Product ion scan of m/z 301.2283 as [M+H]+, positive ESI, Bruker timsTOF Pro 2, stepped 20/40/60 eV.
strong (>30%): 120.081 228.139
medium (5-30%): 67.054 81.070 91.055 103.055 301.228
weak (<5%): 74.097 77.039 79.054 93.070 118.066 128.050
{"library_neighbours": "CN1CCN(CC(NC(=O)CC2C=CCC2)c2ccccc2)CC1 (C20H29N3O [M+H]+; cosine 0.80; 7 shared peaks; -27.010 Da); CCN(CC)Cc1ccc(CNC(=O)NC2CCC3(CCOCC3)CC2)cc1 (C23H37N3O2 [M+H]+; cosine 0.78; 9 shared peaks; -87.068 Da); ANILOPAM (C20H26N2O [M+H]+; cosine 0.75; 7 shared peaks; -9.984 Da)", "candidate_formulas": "C19H28N2O (+2.9 ppm), C18H33ClO (-3.2 ppm), C12H25FN8 (+8.0 ppm), C16H32N2OS (-8.4 ppm); 8 CHNOPSFCl formulas within 10 ppm", "formula": "C19H28N2O", "precursor_ion": "C19H29N2O+", "smiles": "CCN(CC)C(CNC(=O)CC1C=CCC1)c1ccccc1", "name": "2-(cyclopent-2-en-1-yl)-N-[2-(diethylamino)-2-phenylethyl]acetamide"}
